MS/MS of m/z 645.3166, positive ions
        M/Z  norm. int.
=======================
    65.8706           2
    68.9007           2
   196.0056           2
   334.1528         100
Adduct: [2M+Na]+
Formula: C18H21N3O2
Rdbe: 10
Instrument: Bruker timsTOF Pro 2
Collision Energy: 60 eV
Ccs: 250.7
